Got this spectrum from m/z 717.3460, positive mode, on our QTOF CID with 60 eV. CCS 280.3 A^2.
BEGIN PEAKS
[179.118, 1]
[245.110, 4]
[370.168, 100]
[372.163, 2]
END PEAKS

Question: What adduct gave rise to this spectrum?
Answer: [2M+Na]+
Question: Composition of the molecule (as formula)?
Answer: C17H25N5OS
Question: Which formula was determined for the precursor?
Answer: C34H50N10NaO2S2+
Question: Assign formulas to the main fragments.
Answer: 370.168 C17H25N5NaOS+
Question: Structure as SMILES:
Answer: c1c(C(=O)N2CCCCC2c2nc(C(C)(C)C)cs2)nnn1CC
Question: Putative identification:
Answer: 2-(4-tert-butyl-1,3-thiazol-2-yl)-1-(1-ethyl-1H-1,2,3-triazole-4-carbonyl)piperidine
